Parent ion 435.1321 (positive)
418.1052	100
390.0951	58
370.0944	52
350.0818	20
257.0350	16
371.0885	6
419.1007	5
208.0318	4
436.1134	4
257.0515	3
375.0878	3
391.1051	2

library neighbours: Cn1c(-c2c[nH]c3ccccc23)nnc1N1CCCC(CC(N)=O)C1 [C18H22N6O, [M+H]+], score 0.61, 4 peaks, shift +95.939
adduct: [M+NH4]+
neutral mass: 417.0961
candidate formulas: C14H17ClF5N5O2 (-2.0 ppm), C18H11F4N7O (+5.2 ppm), C15H26ClFNO5PS (+9.8 ppm); 214 CHNOPSFCl formulas within 10 ppm
formula: C18H11F4N7O
precursor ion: C18H15F4N8O+
fragments: 418.1052 C18H12F4N7O+; 257.0350 C11H5F4N2O+
smiles: O=C(Nc1cccc(-c2nnn[nH]2)c1)c1cnn(-c2ccc(F)cc2)c1C(F)(F)F
instrument: Bruker timsTOF Pro 2
collision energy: 20 eV
